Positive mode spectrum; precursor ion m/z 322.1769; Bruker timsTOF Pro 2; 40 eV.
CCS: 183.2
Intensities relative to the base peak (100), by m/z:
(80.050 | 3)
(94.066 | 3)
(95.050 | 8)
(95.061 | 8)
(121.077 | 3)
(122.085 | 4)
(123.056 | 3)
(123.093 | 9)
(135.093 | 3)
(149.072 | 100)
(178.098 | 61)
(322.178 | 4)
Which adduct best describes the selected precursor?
[M+H]+
Anyone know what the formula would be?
C16H23N3O4
Propose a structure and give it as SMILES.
Cn1nc(C(=O)NCC(C(=O)O)C2CCOCC2)cc1C1CC1
